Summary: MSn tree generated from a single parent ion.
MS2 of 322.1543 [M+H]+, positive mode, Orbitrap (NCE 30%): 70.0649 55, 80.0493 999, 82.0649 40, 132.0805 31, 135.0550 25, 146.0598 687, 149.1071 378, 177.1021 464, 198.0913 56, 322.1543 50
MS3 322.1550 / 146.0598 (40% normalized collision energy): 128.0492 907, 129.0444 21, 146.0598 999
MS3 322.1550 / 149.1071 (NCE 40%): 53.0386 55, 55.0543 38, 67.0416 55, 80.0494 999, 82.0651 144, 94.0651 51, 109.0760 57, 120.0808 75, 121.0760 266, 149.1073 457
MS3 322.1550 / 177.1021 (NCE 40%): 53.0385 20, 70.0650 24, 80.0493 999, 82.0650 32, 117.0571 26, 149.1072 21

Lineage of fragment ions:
C19H20N3O2+, minus C10H12N2O gives C9H8NO+
C19H20N3O2+, minus C10H7NO2 gives C9H13N2+
C19H20N3O2+, minus C9H7NO gives C10H13N2O+
Question: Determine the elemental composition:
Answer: C19H19N3O2
Question: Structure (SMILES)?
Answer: O=C(Cn1cccc1)N1CCC(Oc2ccc3ccccc3n2)C1
